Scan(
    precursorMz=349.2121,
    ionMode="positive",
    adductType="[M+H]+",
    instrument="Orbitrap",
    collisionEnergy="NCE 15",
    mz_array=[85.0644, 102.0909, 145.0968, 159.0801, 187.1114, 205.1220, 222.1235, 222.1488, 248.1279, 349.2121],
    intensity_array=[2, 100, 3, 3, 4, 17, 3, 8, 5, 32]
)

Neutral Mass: 348.2049
Candidate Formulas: C19H28N2O4 (-0.2 ppm), C13H29N6O3P (+2.7 ppm), C14H28F4N2O3 (+3.5 ppm), C12H25F5N6 (-3.6 ppm), C22H27F3 (-4.8 ppm); 17 CHNOPSFCl formulas within 5 ppm
Formula: C19H28N2O4
Rdbe: 7
Groups: methoxy; urea; benzene ring
Smiles: COc1ccc(C2(CNC(=O)NC3CCOCC3)CCOCC2)cc1
